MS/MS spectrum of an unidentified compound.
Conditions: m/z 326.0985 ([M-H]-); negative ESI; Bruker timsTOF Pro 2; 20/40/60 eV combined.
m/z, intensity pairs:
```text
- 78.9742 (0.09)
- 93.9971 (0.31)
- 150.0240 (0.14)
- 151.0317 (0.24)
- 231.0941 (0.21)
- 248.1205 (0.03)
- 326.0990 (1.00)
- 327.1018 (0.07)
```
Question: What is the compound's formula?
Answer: C14H18FN3O3S
Question: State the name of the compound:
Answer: N-{[1-(5-fluoro-1,3-benzoxazol-2-yl)piperidin-4-yl]methyl}methanesulfonamide
Question: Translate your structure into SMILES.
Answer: CS(=O)(=O)NCC1CCN(c2nc3cc(F)ccc3o2)CC1
